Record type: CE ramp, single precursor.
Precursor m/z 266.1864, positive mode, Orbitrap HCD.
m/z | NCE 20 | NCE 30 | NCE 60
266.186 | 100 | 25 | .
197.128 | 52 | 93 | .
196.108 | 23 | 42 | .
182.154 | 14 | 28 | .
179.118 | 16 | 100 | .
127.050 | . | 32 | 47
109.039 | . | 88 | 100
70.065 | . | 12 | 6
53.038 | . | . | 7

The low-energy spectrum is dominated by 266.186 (C14H24N3O2+), the high-energy spectrum by 109.039 (C5H5N2O+).
Q: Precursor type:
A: [M+H]+
Q: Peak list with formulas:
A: 196.108 C9H14N3O2+, 179.118 C10H15N2O+, 109.039 C5H5N2O+, 70.065 C4H8N+
Q: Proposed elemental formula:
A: C14H23N3O2
Q: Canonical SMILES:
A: CCC(CC)n1nc(C(=O)N2CC(C)(O)C2)cc1C
